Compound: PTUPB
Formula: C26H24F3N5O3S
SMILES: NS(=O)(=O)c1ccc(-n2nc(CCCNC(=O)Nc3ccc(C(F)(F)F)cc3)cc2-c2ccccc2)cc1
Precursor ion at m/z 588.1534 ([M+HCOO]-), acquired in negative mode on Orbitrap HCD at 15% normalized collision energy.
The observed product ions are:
+++ (30-100%): 542.1457 [C26H23F3N5O3S-] | ++ (5-30%): 381.1010 | + (0-5%): 502.1338
